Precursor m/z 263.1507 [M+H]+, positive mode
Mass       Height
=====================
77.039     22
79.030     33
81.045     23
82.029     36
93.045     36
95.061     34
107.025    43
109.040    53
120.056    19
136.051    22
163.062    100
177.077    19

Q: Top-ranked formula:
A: C13H18N4O2
Q: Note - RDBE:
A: 7
Q: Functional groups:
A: pyrimidine
Q: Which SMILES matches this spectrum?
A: Cc1noc2ncnc(N(C)CC3CCCOC3)c12
Q: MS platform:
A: Bruker timsTOF Pro 2
Q: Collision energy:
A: 60 eV
Q: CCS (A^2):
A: 158.1
